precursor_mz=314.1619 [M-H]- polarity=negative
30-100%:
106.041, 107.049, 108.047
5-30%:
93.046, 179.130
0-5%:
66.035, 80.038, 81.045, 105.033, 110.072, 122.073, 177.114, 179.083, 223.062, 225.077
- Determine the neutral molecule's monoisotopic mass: 315.1695
- Possible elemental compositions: C16H21N5O2 (-1.1 ppm), C10H26ClN5O4 (+5.9 ppm), C14H20F3N5 (+6.7 ppm); 22 CHNOPSFCl formulas within 10 ppm
- Empirical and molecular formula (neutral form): C16H21N5O2
- Fragmentation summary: 179.130 C9H15N4-, 108.047 C6H6NO-, 106.041 C5H4N3-
- Structure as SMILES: CCN1CCN(C(=O)c2ccc(C)[nH]c2=O)CC1c1ncc[nH]1
- Which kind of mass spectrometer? Bruker timsTOF Pro 2
- Energy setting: 60 eV
- CCS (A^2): 174.9
